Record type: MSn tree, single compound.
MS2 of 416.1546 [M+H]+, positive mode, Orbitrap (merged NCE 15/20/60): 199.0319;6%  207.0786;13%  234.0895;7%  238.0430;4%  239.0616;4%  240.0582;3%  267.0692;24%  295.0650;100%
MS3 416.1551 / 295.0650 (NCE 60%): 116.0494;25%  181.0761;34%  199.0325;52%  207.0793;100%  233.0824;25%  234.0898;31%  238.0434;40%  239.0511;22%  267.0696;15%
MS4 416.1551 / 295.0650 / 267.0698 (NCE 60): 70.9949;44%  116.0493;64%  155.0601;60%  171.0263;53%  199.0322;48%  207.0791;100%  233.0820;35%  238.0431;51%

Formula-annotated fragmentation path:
C23H22N5OS+, minus C8H11N gives C15H11N4OS+, minus CO gives C14H11N4S+
1. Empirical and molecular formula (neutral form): C23H21N5OS
2. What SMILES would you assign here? Cc1ccc(NC(=O)CSc2ccc(-c3ccc(-n4cccn4)cc3)nn2)c(C)c1
